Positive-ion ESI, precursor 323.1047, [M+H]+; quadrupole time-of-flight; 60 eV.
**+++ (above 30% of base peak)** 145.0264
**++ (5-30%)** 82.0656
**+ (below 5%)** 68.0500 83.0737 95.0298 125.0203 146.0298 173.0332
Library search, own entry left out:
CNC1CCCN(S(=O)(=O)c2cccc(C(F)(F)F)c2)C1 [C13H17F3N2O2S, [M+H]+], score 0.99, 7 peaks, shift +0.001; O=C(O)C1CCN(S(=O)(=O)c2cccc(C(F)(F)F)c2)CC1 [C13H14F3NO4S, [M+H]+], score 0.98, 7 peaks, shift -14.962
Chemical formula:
C13H17F3N2O2S
Key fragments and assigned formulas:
145.0264 C7H4F3+; 82.0656 C5H8N+
Candidate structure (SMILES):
CNCC1CCN(S(=O)(=O)c2cccc(C(F)(F)F)c2)C1
